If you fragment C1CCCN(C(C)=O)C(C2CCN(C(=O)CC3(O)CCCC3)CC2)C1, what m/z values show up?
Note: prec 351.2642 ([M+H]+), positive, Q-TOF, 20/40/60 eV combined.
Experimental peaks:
> 333.254,1.000
> 251.176,0.184
> 225.197,0.603
> 166.159,0.079
> 140.107,0.105
> 109.065,0.084
> 98.097,0.350
> 81.070,0.132
Ion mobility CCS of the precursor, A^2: 183.7
